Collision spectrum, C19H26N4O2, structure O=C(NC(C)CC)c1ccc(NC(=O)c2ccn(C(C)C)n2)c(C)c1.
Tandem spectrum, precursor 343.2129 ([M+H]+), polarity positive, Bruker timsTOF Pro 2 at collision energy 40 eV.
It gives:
95.0242=88.2
133.0764=3.7
134.0603=14.1
135.0443=8.8
137.0712=100.0
269.1393=2.2
270.1237=6.9
Ion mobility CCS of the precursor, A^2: 196.5
